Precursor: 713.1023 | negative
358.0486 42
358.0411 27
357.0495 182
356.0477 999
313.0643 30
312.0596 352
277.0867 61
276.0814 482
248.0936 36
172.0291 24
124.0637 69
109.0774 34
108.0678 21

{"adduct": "[2M-H]-", "formula": "C14H16ClN3O4S", "precursor_ion": "C28H31Cl2N6O8S2-", "fragments": "356.0477 C14H15ClN3O4S-, 276.0814 C13H14N3O2S-, 109.0774 C6H9N2-", "groups": "carboxylic acid; aniline nitrogen; sulfonamide; benzene ring; imidazole; aryl chloride", "smiles": "OC(=O)c1cc(NS(=O)(=O)c2c[nH]c(C(C)C)n2)c(C)cc1Cl", "name": "2-chloro-4-methyl-5-[2-(propan-2-yl)-1H-imidazole-4-sulfonamido]benzoic acid", "instrument": "Bruker timsTOF Pro 2", "collision_energy": "20/40/60 eV combined", "ccs": "248.4"}
